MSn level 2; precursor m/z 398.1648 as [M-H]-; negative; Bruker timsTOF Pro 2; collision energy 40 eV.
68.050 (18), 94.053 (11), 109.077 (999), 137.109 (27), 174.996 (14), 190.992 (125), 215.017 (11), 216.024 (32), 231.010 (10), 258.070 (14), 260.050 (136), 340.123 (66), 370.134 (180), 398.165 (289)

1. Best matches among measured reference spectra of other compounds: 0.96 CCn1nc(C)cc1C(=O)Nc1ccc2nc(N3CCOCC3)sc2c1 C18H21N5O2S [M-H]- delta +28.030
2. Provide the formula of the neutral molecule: C20H25N5O2S
3. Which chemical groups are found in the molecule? amide; benzene ring; morpholine; pyrazole; thiazole
4. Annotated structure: CCn1nc(C(C)C)cc1C(=O)Nc1ccc2nc(N3CCOCC3)sc2c1
